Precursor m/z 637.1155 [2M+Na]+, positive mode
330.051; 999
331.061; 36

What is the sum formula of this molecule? C13H13N3O4S. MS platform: Bruker timsTOF Pro 2. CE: 40 eV. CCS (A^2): 238.2.
